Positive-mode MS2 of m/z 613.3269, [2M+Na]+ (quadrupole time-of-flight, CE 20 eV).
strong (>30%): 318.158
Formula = C18H21N3O
